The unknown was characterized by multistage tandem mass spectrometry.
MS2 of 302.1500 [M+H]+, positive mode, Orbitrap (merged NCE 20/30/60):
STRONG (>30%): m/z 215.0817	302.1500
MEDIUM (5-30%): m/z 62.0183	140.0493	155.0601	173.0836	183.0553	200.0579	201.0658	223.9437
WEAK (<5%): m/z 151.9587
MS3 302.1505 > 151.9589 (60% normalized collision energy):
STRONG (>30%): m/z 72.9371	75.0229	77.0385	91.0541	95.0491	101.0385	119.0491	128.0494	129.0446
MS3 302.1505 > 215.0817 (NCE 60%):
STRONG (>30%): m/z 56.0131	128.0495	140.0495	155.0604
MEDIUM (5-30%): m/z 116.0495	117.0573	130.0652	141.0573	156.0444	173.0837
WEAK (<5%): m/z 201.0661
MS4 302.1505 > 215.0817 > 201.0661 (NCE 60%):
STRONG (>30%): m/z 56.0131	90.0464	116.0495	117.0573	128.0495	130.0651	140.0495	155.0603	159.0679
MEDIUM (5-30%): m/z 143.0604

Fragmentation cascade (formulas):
C16H20N3O3+ -(C4H9NO)-> C12H11N2O2+ -(CH2)-> C11H9N2O2+
1. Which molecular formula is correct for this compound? C16H19N3O3
2. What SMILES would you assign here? COc1cc(CNC(=O)N2CCOCC2)c2ccccc2n1
